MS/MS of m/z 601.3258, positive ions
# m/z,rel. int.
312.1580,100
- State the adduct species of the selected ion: [2M+Na]+
- neutral_monoisotopic_mass: 289.1678
- Which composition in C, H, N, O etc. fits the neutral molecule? C17H23NO3
- From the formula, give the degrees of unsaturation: 7
- Which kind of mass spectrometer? Bruker timsTOF Pro 2
- CE: stepped 20/40/60 eV
- Collision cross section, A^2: 241.9
